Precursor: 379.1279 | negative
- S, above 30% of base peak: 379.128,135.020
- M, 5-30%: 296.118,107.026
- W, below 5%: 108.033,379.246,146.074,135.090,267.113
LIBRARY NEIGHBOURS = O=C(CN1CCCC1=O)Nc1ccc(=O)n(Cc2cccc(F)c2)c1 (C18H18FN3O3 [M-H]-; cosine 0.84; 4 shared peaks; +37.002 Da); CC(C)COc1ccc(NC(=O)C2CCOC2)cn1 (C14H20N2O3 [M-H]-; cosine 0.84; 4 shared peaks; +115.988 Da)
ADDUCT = [M-H]-
CANDIDATE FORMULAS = C19H19F3N2O3 (+1.1 ppm), C16H20F4N2O4 (-2.0 ppm), C13H24N4O7S (-3.7 ppm); 126 CHNOPSFCl formulas within 10 ppm
FORMULA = C19H19F3N2O3
SMILES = COc1cc(C2(C(=O)Nc3ccc(OCC(F)(F)F)nc3)CC2)ccc1C
INSTRUMENT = Bruker timsTOF Pro 2
COLLISION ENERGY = stepped 20/40/60 eV
CCS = 197.3
